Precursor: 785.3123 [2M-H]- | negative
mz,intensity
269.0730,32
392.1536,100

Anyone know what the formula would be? C21H20FN5O2. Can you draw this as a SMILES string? n1cc2n(c1)CCN(C(=O)NCc1cccc(NC(=O)c3ccc(F)cc3)c1)C2. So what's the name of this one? N-{[3-(4-fluorobenzamido)phenyl]methyl}-5H,6H,7H,8H-imidazo[1,5-a]pyrazine-7-carboxamide. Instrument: Bruker timsTOF Pro 2. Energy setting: 40 eV. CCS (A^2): 264.8.
